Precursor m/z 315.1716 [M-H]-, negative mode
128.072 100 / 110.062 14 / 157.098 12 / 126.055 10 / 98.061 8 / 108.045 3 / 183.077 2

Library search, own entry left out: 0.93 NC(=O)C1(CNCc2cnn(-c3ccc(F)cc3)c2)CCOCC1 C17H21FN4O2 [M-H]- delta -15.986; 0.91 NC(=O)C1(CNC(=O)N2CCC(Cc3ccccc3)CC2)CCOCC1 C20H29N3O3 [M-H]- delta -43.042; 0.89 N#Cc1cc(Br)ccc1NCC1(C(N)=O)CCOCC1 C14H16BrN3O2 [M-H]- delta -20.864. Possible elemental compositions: C18H24N2O3 (+0.6 ppm), C8H25FN8O2S (-5.2 ppm), C16H21FN6 (-7.3 ppm), C10H25FN4O6 (+9.7 ppm); 24 CHNOPSFCl formulas within 10 ppm. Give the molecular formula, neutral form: C18H24N2O3. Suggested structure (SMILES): NC(=O)C1(CNC(=O)Cc2ccc3c(c2)CCC3)CCOCC1. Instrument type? Bruker timsTOF Pro 2. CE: 40 eV. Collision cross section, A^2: 181.2.
